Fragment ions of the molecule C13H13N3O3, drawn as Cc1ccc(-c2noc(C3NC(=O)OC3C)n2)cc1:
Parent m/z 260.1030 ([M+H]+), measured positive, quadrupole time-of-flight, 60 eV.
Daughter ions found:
65.039 / 3
77.038 / 34
78.033 / 8
79.054 / 3
89.040 / 10
91.055 / 41
104.050 / 100
116.050 / 4
118.055 / 3
119.035 / 11
131.056 / 4
131.061 / 12
144.083 / 3
146.062 / 3
159.054 / 15
159.065 / 4
